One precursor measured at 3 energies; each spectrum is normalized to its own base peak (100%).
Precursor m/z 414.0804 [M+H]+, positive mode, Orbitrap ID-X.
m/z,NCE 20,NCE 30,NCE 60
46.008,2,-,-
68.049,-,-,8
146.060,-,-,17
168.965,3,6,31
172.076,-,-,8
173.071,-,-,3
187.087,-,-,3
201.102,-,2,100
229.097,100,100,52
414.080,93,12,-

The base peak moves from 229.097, C13H13N2O2+, at the lowest energy to 201.102, C12H13N2O+, at the highest.
- Propose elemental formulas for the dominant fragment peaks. 229.097 C13H13N2O2+; 201.102 C12H13N2O+; 168.965 C7H6Br+; 146.060 C9H8NO+
- Which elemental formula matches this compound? C20H20BrN3O2
- Identified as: N-[(4-BROMOPHENYL)METHYL]-3-(3,8-DIMETHYL-4-OXO-3,4-DIHYDROQUINAZOLIN-2-YL)PROPANAMIDE
- SMILES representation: Cc1cccc2c(=O)n(C)c(CCC(=O)NCc3ccc(Br)cc3)nc12
